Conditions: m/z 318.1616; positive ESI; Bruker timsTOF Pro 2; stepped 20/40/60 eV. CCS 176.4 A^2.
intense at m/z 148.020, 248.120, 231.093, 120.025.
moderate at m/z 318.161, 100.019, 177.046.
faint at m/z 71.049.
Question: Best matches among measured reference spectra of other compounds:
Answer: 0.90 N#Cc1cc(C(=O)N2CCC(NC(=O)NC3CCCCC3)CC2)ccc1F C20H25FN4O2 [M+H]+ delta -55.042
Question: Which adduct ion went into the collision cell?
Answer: [M+H]+
Question: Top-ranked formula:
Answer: C17H20FN3O2
Question: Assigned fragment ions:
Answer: 248.120 C13H15FN3O+; 231.093 C13H12FN2O+; 148.020 C8H3FNO+
Question: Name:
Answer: N-[1-(3-cyano-4-fluorobenzoyl)piperidin-4-yl]-2-methylpropanamide
Question: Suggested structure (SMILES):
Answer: CC(C)C(=O)NC1CCN(C(=O)c2ccc(F)c(C#N)c2)CC1
